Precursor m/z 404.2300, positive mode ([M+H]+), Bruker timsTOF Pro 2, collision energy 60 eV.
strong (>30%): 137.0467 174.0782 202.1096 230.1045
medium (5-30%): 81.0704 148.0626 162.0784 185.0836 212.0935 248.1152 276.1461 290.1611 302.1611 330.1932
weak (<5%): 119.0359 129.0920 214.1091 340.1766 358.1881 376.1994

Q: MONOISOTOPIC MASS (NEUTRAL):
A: 403.2220
Q: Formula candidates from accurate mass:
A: C20H29N5O4 (+1.9 ppm), C12H34ClN9O2S (-4.3 ppm), C14H30N9O3P (+4.5 ppm); 63 CHNOPSFCl formulas within 10 ppm
Q: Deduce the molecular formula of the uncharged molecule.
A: C20H29N5O4
Q: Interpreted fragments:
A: 330.1932 C17H24N5O2+; 276.1461 C13H18N5O2+; 248.1152 C11H14N5O2+; 230.1045 C11H12N5O+; 212.0935 C11H10N5+; 202.1096 C10H12N5+; 174.0782 C8H8N5+; 148.0626 C6H6N5+
Q: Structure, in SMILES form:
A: CCOC(=O)C1CCCN(c2ncnc3c2ncn3CC(CO)C2CCOC2)C1
